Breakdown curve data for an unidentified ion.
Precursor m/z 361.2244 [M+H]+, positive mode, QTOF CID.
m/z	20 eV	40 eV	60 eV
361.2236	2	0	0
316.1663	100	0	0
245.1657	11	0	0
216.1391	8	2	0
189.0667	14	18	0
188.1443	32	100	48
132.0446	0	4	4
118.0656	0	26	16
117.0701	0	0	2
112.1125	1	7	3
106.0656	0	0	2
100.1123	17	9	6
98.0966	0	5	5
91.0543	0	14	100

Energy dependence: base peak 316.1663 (C17H22N3O3+) at low CE -> 91.0543 (C7H7+) at high CE.
1. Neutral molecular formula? C19H28N4O3
2. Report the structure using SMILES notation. CCNC(=O)NC(=O)CNC(C(=O)N1CCC(C)CC1)c1ccccc1
